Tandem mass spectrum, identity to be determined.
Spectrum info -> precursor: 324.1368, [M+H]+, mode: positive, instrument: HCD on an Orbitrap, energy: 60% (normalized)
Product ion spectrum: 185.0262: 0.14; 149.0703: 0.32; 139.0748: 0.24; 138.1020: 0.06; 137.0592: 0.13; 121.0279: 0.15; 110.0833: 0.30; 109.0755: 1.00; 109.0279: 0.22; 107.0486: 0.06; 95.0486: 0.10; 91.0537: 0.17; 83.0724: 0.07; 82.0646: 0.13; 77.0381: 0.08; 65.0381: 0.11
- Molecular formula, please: C15H21N3O3S
- Deduced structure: CCOc1ccc(S(=O)(=O)N(C)Cc2cnn(C)c2C)cc1
